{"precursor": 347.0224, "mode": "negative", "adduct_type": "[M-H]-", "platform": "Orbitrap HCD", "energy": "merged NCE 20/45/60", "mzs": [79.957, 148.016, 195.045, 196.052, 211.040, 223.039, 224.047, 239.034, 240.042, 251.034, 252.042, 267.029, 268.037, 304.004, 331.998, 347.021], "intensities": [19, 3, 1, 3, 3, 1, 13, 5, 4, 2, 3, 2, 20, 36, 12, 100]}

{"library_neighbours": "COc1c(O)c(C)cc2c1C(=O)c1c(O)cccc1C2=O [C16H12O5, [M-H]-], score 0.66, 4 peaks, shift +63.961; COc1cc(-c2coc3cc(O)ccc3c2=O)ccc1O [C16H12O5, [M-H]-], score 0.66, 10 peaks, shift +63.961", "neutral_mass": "348.0304", "formula": "C16H12O7S", "fragments": "331.998 C15H8O7S-; 304.004 C14H8O6S-; 252.042 C15H8O4-; 224.047 C14H8O3-; 79.957 O3S-", "diagnostic_ions": "79.957 = SO3 radical anion", "groups": "phenol; methoxy; sulfonic acid; benzene ring", "smiles": "COc1ccc(-c2coc3cc(O)ccc3c2=O)cc1S(=O)(=O)O"}
